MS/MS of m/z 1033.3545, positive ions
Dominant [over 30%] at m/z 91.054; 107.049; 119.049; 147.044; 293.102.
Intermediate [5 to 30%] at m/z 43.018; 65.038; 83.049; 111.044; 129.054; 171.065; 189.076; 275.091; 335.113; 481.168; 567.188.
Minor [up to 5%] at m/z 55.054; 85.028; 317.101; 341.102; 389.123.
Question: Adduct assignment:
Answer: [M+H]+
Question: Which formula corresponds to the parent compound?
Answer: C49H60O24
Question: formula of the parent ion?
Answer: C49H61O24+
Question: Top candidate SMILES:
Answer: CC(=O)OC1C(OC2C(C)OC(Oc3cc(O)c(C4OCC(O)C(O)C4OC4OC(C)C(O)C(O)C4O)c(O)c3C(=O)CCc3ccc(O)cc3)C(OC(=O)C=Cc3ccc(O)cc3)C2O)OC(C)C(O)C1O
Question: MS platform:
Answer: Orbitrap ID-X, MSn scans merged into one pseudo-MS2
Question: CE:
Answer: stepped or merged NCE 15/20/40/60
